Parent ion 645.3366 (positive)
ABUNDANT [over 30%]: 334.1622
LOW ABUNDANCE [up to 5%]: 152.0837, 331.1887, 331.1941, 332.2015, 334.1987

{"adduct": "[2M+Na]+", "formula": "C16H25NO5", "precursor_ion": "C32H50N2NaO10+", "fragments": "334.1622 C16H25NNaO5+", "smiles": "O=C(O)C1CCOC1C1CCN(C(=O)C2CC2OCC)CC1", "instrument": "Bruker timsTOF Pro 2", "collision_energy": "20/40/60 eV combined", "ccs": "236.9"}
